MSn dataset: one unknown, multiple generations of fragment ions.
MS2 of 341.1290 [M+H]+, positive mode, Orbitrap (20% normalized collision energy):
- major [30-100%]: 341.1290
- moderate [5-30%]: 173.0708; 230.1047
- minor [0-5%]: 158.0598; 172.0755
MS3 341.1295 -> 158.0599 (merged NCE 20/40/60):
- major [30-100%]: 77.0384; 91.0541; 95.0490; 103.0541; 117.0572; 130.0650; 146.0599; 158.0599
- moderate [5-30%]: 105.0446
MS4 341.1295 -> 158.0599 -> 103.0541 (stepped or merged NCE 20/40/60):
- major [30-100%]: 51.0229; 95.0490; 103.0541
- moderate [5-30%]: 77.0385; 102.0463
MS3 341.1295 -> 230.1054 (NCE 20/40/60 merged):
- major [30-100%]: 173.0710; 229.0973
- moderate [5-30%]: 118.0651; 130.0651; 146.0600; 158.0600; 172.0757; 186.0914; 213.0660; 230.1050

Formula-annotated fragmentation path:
C19H18FN2O3+ -(C9H10FNO2)-> C10H8NO+ -(C2HNO)-> C8H7+
C19H18FN2O3+ -(C6H4FO)-> C13H14N2O2+
{"formula": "C19H17FN2O3", "smiles": "n1cc(CNC(=O)C(C)Oc2ccccc2F)cc(-c2ccco2)c1"}
